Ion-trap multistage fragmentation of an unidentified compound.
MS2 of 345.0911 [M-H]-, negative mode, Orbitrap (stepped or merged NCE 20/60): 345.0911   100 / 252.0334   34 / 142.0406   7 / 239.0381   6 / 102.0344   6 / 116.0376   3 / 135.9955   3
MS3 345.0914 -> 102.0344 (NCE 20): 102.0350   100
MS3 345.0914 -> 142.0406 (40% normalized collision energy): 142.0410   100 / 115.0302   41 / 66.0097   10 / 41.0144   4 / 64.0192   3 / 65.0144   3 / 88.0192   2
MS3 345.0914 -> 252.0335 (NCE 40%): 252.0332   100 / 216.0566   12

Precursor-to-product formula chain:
C20H14ClN4- -(C12H10ClN)-> C8H4N3-
C20H14ClN4- -(C6H7N)-> C14H7ClN3-
Best-fit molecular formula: C20H15ClN4. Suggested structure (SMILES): c1cccc2c(NCc3cccnc3)nc(-c3ccc(Cl)cc3)nc12.
